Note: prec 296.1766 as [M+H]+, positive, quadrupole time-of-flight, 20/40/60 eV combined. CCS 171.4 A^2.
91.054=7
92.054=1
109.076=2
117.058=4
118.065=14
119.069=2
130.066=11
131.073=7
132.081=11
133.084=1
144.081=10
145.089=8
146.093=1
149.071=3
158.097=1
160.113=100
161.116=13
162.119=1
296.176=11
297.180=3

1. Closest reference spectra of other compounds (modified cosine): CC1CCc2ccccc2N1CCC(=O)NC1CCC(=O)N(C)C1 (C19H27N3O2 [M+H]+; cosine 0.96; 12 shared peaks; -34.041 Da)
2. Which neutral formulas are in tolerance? C15H22FN3O2 (-1.0 ppm), C18H21N3O (+2.9 ppm), C17H26ClNO (-3.3 ppm); 14 CHNOPSFCl formulas within 10 ppm
3. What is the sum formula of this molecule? C18H21N3O
4. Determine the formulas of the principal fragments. 160.113 C11H14N+; 144.081 C10H10N+; 132.081 C9H10N+; 130.066 C9H8N+; 118.065 C8H8N+
5. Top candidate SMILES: O=C(CN1CCCCc2ccccc21)NCc1ccccn1
